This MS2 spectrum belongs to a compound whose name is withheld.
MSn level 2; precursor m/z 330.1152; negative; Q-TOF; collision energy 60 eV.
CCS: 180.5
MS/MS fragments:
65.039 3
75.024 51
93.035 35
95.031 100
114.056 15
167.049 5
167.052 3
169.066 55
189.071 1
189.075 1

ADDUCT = [M-H]-
FRAGMENTS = 169.066 C12H9O-; 167.049 C12H7O-; 114.056 C5H8NO2-; 95.031 C6H4F-; 75.024 C6H3-; 65.039 C5H5-
FORMULA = C18H18FNO4
RDBE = 10
GROUPS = carboxylic acid, amide, benzene ring, pyrrolidine, furan, aryl fluoride
SMILES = O=C(O)C1CCN(C(=O)CCc2ccc(-c3ccccc3F)o2)C1
NAME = 1-{3-[5-(2-fluorophenyl)furan-2-yl]propanoyl}pyrrolidine-3-carboxylic acid
